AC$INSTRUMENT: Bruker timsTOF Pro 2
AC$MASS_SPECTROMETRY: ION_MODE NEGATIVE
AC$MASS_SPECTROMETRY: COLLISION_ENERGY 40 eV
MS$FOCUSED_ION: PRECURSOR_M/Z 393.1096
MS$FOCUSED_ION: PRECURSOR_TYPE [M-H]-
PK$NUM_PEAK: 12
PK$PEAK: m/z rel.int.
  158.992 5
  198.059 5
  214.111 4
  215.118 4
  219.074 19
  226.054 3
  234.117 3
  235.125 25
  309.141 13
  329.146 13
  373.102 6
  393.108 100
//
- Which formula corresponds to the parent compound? C19H20F2N2O3S
- Output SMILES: O=C(Nc1cc(NS(=O)(=O)c2cccc(F)c2)ccc1F)C1CCCCC1
- Record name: N-[2-fluoro-5-(3-fluorobenzenesulfonamido)phenyl]cyclohexanecarboxamide
